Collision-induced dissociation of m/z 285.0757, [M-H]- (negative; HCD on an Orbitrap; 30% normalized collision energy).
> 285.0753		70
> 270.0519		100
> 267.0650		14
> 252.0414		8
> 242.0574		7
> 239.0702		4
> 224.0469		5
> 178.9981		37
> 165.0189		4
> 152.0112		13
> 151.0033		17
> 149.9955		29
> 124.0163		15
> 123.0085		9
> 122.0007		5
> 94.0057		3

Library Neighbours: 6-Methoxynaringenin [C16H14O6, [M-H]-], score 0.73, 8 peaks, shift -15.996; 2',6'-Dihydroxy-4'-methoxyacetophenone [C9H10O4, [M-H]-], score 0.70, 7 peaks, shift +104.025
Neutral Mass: 286.0841
Candidate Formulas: C11H23ClO2S2 (+0.6 ppm), C17H15FOS (+0.7 ppm), C16H14O5 (-4.0 ppm), C12H10F4N4 (-4.1 ppm), C20H14S (+4.7 ppm); 21 CHNOPSFCl formulas within 5 ppm
Formula: C16H14O5
Fragments: 270.0519 C15H10O5-; 178.9981 C8H3O5-; 149.9955 C7H2O4-
Neutral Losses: CH3 (a methyl radical) to 270.0519
Class: Phenylpropanoids and polyketides > Flavonoids > O-methylated flavonoids
Name: 7-Hydroxy-6-methoxydihydroflavonol
Smiles: COc1cc2c(cc1O)OC(c1ccccc1)C(O)C2=O
